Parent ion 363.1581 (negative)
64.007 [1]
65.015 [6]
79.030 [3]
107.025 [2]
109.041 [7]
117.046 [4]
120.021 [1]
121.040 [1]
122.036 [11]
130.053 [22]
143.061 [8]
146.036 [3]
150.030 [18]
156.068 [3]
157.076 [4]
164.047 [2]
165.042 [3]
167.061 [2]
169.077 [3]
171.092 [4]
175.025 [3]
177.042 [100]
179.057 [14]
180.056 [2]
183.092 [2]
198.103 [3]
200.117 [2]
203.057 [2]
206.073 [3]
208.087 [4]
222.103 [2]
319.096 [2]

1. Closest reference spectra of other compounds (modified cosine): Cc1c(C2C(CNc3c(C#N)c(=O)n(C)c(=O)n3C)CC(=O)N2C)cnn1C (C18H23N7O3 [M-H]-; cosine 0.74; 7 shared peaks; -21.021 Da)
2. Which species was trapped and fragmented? [M-H]-
3. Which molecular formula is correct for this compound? C19H20N6O2
4. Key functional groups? nitrile; benzene ring; piperidine; imidazole; pyrimidine
5. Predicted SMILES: Cn1c(N2CCCC(c3nc4ccccc4[nH]3)C2)c(C#N)c(=O)n(C)c1=O
6. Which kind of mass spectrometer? Bruker timsTOF Pro 2
7. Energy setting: 60 eV
8. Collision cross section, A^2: 185.6
